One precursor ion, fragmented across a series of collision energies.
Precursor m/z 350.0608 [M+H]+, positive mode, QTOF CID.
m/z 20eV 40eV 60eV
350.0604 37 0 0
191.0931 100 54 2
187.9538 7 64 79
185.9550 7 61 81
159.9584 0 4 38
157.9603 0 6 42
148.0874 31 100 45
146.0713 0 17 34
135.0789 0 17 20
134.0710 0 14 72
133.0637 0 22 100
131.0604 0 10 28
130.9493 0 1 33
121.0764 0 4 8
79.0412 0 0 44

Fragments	191.0931 C9H11N4O+, 185.9550 C6H5BrNO+, 157.9603 C5H5BrN+, 148.0874 C8H10N3+, 146.0713 C8H8N3+, 134.0710 C7H8N3+, 131.0604 C8H7N2+, 79.0412 C5H5N+
Formula	C14H16BrN5O
Smiles	O=C(c1cc(Br)cn1C)N1CCCC1c1ccc(N)nn1
Name	6-[1-(4-bromo-1-methyl-1H-pyrrole-2-carbonyl)pyrrolidin-2-yl]pyridazin-3-amine
